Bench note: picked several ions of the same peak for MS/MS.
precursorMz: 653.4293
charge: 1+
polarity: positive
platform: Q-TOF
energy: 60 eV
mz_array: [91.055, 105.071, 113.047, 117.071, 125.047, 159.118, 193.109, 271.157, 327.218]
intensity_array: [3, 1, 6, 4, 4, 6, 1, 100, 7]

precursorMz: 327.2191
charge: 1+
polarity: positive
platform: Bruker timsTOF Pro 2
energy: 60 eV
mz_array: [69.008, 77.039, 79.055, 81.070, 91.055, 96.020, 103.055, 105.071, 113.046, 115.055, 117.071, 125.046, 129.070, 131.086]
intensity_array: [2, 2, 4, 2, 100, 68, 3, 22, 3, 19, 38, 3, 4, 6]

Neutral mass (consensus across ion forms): 326.2110 from 653.4293 as [2M+H]+; 326.2118 from 327.2191 as [M+H]+
1. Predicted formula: C19H26N4O
2. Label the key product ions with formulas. from the [M+H]+ precursor, 117.071 C9H9+, 115.055 C9H7+, 105.071 C8H9+, 96.020 C3H2N3O+, 91.055 C7H7+
3. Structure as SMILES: O=C(c1ncn(C(C)(C)C)n1)N1CCCC(C)(c2ccccc2)C1
